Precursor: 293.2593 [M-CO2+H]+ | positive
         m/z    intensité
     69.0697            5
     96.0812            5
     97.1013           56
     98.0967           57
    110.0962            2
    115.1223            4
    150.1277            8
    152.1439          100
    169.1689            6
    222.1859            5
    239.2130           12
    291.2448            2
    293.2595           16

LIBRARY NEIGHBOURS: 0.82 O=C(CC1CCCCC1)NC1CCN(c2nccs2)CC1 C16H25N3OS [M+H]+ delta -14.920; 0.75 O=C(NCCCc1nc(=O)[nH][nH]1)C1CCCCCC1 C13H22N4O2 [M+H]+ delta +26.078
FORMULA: C19H32N2O3
FRAGMENTS: 239.2130 C14H27N2O+; 152.1439 C10H18N+; 150.1277 C10H16N+; 98.0967 C6H12N+; 97.1013 C7H13+
NAME: 1-({[1-(cyclopropylmethyl)piperidin-4-yl]methyl}carbamoyl)cycloheptane-1-carboxylic acid
SMILES: O=C(O)C1(C(=O)NCC2CCN(CC3CC3)CC2)CCCCCC1
INSTRUMENT: Bruker timsTOF Pro 2
COLLISION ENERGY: 40 eV
CCS: 175.3
